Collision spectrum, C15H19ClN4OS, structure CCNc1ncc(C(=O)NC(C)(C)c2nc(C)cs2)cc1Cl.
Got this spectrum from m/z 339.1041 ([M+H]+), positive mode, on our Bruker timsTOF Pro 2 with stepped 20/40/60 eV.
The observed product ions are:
m/e | Relative intensity
--- | ---
140.0535 | 100
183.0326 | 56
127.0063 | 9
200.0591 | 7
339.1053 | 6
99.9957 | 5
155.0012 | 5
240.0910 | 4
73.0115 | 3
100.0225 | 2
172.0277 | 2
CCS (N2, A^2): 185.2
